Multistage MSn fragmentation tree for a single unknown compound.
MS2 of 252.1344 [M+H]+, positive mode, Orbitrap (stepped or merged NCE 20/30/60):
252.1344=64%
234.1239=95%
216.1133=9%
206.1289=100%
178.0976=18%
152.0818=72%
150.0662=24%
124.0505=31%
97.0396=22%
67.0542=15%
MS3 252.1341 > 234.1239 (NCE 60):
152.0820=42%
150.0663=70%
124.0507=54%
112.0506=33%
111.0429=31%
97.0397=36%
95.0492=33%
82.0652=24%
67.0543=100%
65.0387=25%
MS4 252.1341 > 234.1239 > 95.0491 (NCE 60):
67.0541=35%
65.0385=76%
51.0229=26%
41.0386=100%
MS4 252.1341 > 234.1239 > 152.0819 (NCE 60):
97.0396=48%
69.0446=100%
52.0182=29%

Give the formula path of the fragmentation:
C12H18N3O3+ -(H2O)-> C12H16N3O2+ -(C6H9N3O)-> C6H7O+
C12H18N3O3+ -(H2O)-> C12H16N3O2+ -(C5H6O)-> C7H10N3O+
Q: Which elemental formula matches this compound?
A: C12H17N3O3
Q: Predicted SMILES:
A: CCn1ccnc(N2CCC(C(=O)O)CC2)c1=O
